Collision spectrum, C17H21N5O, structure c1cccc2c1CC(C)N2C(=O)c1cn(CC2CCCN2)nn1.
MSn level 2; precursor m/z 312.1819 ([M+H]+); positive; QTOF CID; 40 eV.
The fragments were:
strong (>30%): 84.081 [C5H10N+]
medium (5-30%): 82.065 [C5H8N+] 111.092 123.092 144.080 [C10H10N+] 151.087 156.081
weak (<5%): 130.066 [C9H8N+]
